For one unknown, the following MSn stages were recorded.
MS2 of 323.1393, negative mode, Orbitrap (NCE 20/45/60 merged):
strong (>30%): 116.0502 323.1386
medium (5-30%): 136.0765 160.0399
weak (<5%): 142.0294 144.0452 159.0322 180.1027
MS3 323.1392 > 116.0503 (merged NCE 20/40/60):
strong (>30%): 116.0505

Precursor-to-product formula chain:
C19H19N2O3- -(C11H13NO3)-> C8H6N-
Question: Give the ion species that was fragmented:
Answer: [M-H]-
Question: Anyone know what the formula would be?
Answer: C19H20N2O3
Question: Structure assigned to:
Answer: dolasetron
Question: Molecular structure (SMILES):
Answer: O=C(OC1CC2CC3CC(C1)N2CC3=O)c1c[nH]c2ccccc12
